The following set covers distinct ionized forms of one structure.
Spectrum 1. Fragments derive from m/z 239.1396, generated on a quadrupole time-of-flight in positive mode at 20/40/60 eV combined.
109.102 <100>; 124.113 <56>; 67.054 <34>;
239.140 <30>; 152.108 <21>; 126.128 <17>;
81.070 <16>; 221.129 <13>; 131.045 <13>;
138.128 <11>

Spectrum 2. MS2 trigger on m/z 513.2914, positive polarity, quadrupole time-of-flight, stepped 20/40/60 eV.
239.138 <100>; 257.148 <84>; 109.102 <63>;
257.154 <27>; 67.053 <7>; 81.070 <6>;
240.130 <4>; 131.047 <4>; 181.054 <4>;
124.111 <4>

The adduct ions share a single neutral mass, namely 256.1429 from 239.1396 as [M+H-H2O]+, 256.1421 from 513.2914 as [2M+H]+.
Chemical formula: C12H20N2O4. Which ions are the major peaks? from the [2M+H]+ precursor, 257.148 C12H21N2O4+; 239.138 C12H19N2O3+; 109.102 C8H13+; 81.070 C6H9+; 67.053 C5H7+. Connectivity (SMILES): CCCC1(O)CCN(C(=O)C2COC(=O)N2)CC1. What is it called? 4-(4-hydroxy-4-propylpiperidine-1-carbonyl)-1,3-oxazolidin-2-one.
